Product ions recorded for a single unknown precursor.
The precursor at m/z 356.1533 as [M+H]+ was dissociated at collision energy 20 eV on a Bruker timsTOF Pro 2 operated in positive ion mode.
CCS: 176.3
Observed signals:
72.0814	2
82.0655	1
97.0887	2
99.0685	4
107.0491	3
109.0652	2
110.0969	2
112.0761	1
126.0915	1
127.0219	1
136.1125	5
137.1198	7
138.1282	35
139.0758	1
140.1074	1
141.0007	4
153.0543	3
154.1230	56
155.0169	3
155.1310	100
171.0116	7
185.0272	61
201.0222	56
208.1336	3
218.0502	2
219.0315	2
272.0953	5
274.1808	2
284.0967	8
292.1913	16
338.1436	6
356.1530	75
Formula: C17H25NO5S
Smiles: COc1cccc(OC)c1S(=O)(=O)N1CC(C)(C)OC2CCCC21
Name: (4aR,7aR)-4-(2,6-dimethoxybenzenesulfonyl)-2,2-dimethyl-octahydrocyclopenta[b][1,4]oxazine
